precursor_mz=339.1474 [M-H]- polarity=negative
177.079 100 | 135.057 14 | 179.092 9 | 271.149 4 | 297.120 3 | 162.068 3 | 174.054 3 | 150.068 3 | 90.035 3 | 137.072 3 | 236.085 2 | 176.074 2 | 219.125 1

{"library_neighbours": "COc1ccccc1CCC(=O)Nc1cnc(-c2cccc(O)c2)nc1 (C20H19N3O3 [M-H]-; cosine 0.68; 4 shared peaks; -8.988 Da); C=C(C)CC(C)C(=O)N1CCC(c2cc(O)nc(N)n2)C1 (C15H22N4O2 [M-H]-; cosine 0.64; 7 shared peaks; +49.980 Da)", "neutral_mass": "340.1535", "candidate_formulas": "C11H26ClN6O2P (+1.0 ppm), C15H29FO3S2 (+1.4 ppm), C10H22ClFN8O2 (+2.5 ppm), C18H20N4O3 (+3.3 ppm), C9H25N8O2PS (-3.5 ppm); 48 CHNOPSFCl formulas within 10 ppm", "formula": "C18H20N4O3", "precursor_ion": "C18H19N4O3-", "rdbe": "11", "smiles": "C=CCOc1ccccc1C(=O)N1CCC(c2cc(O)nc(N)n2)C1", "instrument": "Bruker timsTOF Pro 2", "collision_energy": "40 eV", "ccs": "196.1"}
